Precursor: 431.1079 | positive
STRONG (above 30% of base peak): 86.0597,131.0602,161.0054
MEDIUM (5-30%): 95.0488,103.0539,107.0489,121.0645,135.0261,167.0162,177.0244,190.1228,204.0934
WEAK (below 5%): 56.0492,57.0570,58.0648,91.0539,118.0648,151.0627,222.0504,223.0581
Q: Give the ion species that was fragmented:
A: [M+H]+
Q: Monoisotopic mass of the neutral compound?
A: 430.1021
Q: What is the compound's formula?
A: C21H22N2O4S2
Q: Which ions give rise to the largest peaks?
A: 177.0244 C9H7NOS+, 167.0162 C8H7O2S+, 161.0054 C9H5OS+, 135.0261 C8H7S+, 118.0648 C8H8N+, 103.0539 C8H7+, 86.0597 C4H8NO+, 56.0492 C3H6N+
Q: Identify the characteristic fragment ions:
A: 91.0539 = benzyl/tropylium
Q: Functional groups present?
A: amide, sulfonamide, benzene ring, morpholine, thiophene
Q: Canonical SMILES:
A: O=C(NCCc1ccc(S(=O)(=O)N2CCOCC2)cc1)c1cc2ccccc2s1
Q: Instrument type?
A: Orbitrap ID-X
Q: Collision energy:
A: NCE 60%
